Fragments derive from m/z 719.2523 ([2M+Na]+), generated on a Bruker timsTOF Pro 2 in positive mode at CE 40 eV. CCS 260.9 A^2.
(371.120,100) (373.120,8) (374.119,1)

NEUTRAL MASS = 348.1308
FORMULA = C18H21FN2O2S
